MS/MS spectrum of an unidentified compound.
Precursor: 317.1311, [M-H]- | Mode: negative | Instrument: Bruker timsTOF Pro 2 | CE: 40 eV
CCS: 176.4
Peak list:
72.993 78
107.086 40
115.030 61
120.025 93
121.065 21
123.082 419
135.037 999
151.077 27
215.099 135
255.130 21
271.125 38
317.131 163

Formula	C17H19FN2O3
Groups	carboxylic acid; aniline nitrogen; nitrile; benzene ring; piperidine; aryl fluoride
Name	(2R,5S)-5-[1-(2-cyano-3-fluorophenyl)piperidin-4-yl]oxolane-2-carboxylic acid
Smiles	N#Cc1c(F)cccc1N1CCC(C2CCC(C(=O)O)O2)CC1
